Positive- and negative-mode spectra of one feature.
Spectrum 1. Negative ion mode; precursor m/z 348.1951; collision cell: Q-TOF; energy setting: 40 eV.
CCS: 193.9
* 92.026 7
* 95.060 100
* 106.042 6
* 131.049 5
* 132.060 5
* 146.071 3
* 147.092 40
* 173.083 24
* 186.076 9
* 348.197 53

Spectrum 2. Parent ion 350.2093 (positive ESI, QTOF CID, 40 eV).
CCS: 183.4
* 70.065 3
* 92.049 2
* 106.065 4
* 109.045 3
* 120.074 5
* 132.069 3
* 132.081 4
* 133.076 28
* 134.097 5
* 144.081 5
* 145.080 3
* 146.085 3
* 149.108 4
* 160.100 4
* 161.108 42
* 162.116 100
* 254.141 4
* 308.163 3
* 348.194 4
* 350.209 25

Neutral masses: 349.2024 from 348.1951 as [M-H]-; 349.2020 from 350.2093 as [M+H]+.
Q: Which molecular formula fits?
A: C19H23N7
Q: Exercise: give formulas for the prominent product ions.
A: from the [M-H]- precursor, 173.083 C9H9N4-; 147.092 C9H11N2-; 106.042 C5H4N3-; 95.060 C5H7N2-; 92.026 C4H2N3-
Q: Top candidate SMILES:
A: Cc1cc(C)n(-c2cncc(NCc3ccnc(N4CCCC4)c3)n2)n1
Q: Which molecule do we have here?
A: 6-(3,5-dimethyl-1H-pyrazol-1-yl)-N-{[2-(pyrrolidin-1-yl)pyridin-4-yl]methyl}pyrazin-2-amine
